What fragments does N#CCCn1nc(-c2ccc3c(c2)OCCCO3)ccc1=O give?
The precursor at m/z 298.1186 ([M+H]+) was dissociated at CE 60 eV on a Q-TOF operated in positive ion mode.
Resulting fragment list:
77.039;21.5 = C6H5+, 79.019;6.9 = C5H3O+, 80.051;7.3, 91.055;11.6 = C7H7+, 92.050;7.4, 103.055;13.6 = C8H7+, 104.051;23.5, 107.013;21.4 = C6H3O2+, 108.045;8.6 = C6H6NO+, 116.050;6.7, 119.061;13.8, 131.061;37.9, 134.048;7.8, 147.056;100.0, 159.056;21.9 = C9H7N2O+, 161.071;8.0, 175.051;11.3 = C9H7N2O2+, 176.058;10.8 = C9H8N2O2+, 187.050;8.5 = C10H7N2O2+, 204.054;8.4
CCS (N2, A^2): 173.8
